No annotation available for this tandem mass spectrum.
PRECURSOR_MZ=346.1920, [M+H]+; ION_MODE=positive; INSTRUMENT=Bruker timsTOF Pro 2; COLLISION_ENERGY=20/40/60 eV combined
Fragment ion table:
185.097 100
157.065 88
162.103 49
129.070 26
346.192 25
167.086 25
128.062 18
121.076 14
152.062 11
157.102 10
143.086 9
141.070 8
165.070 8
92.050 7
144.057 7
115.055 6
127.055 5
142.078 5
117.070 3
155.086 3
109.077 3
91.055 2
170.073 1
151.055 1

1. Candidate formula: C22H23N3O
2. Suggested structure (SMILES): N#CCCN(Cc1ccccn1)C(=O)C1CC12CCCc1ccccc12
